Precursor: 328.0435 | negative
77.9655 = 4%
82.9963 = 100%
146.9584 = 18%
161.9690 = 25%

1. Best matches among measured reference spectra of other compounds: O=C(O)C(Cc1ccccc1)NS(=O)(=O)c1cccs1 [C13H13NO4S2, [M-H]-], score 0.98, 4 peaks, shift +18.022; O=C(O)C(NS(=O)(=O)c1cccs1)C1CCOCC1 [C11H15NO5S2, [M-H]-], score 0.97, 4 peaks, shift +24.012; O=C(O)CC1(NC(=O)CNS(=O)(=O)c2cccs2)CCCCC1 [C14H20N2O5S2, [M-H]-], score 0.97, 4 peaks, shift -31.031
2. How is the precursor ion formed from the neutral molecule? [M-H]-
3. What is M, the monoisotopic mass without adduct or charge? 329.0504
4. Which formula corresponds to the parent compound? C12H15N3O4S2
5. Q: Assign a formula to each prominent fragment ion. 161.9690 C4H4NO2S2-; 146.9584 C4H3O2S2-; 82.9963 C4H3S-
6. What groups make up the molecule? carboxylic acid; sulfonamide; thiophene; pyrazole
7. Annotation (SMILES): Cc1nn(C)c(C)c1C(NS(=O)(=O)c1cccs1)C(=O)O
8. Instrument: Bruker timsTOF Pro 2
9. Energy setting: 40 eV
10. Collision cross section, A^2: 168.3
